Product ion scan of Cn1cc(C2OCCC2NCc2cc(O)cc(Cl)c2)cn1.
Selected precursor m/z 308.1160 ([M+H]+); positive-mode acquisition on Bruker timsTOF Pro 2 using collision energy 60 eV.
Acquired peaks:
{"moz": [77.040, 80.051, 82.066, 88.978, 95.061, 106.041, 106.066, 107.061, 109.077, 113.016, 119.061, 121.064, 136.088, 141.011], "int": [100, 3, 3, 2, 12, 2, 2, 4, 10, 14, 3, 4, 4, 99]}
